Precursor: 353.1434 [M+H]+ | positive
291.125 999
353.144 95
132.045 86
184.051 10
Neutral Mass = 352.1358
Formula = C19H20N4OS
Precursor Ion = C19H21N4OS+
Fragments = 291.125 C17H15N4O+, 132.045 C8H6NO+
Groups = amide, thioether, benzene ring, pyridine, pyrazole
Smiles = c1cccnc1-n1ncc(C(=O)Nc2cccc(CSCC)c2)c1C
Instrument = Bruker timsTOF Pro 2
Collision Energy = 20 eV
Ccs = 181.3
